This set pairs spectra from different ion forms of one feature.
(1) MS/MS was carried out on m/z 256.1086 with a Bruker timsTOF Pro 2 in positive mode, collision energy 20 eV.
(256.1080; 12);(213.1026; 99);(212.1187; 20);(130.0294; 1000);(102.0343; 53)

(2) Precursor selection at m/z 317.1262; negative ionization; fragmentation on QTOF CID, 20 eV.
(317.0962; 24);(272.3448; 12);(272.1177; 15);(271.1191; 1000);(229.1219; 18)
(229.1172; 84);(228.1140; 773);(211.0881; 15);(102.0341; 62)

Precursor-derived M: 272.1279 from 256.1086 as [M+H-NH3]+; 272.1280 from 317.1262 as [M+HCOO]-.
Based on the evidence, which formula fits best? C14H16N4O2
Major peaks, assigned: from the [M+HCOO]- precursor, 271.1191 C14H15N4O2-; 228.1140 C13H14N3O-; 102.0341 C7H4N-
Give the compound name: 1-{1-[4-(1,2,4-oxadiazol-3-yl)benzoyl]pyrrolidin-2-yl}methanamine
Resolved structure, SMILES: NCC1CCCN1C(=O)c1ccc(-c2ncon2)cc1
